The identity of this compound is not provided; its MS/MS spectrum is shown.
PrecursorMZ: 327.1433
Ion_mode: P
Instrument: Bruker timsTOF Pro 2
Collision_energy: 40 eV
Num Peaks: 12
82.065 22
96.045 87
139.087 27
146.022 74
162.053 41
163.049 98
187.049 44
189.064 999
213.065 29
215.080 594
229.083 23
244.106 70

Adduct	[M+H]+
Formula	C15H17F3N4O
Smiles	Cc1cc(CN2CCN(c3ccc(C(F)(F)F)cn3)CC2)on1
